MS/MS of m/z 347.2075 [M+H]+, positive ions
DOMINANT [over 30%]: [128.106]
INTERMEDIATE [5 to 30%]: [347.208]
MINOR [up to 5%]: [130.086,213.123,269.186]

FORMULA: C18H26N4O3
PRECURSOR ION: C18H27N4O3+
FRAGMENTS: 128.106 C7H14NO+
SMILES: CC(C)(C(=O)N1CCN(C(=O)c2cccnc2)CC1)N1CCOCC1
INSTRUMENT: Orbitrap ID-X
COLLISION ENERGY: 20% (normalized)
